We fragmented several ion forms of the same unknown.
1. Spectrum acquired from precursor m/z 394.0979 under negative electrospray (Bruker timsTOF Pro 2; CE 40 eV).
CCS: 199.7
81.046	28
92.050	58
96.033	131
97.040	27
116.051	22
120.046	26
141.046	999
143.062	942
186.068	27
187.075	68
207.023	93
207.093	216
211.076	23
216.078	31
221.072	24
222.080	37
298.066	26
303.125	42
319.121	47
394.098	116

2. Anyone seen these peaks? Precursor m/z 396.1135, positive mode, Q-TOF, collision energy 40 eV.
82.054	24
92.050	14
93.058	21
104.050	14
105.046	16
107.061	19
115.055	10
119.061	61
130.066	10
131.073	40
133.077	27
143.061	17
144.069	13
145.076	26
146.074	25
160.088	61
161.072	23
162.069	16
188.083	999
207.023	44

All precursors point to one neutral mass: 395.1052 from 394.0979 as [M-H]-, 395.1062 from 396.1135 as [M+H]+.
1. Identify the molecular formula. C19H17N5O3S
2. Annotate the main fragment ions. from the [M-H]- precursor, 207.023 C9H7N2O2S-, 143.062 C9H7N2-, 141.046 C9H5N2-, 92.050 C6H6N-
3. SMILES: O=S(=O)(Nc1ccc(Oc2cc(C)[nH]n2)cc1)c1cnn(-c2ccccc2)c1
